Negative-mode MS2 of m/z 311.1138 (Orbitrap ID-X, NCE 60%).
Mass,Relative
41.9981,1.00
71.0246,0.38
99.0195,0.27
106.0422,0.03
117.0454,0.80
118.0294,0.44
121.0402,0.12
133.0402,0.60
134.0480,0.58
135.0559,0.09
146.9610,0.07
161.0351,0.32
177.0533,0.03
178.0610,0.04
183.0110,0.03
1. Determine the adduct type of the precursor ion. [M-H]-
2. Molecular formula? C16H16N4O3
3. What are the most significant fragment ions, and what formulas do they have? 161.0351 C8H5N2O2-, 134.0480 C7H6N2O-, 133.0402 C7H5N2O-, 118.0294 C7H4NO-, 117.0454 C7H5N2-, 99.0195 C3H3N2O2-, 71.0246 C2H3N2O-, 41.9981 CNO-
4. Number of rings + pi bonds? 11
5. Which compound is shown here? N-{2-[2-(4-methoxybenzylidene)hydrazino]-2-oxoethyl}isonicotinamide
6. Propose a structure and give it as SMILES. COc1ccc(C=NNC(=O)CNC(=O)c2ccncc2)cc1
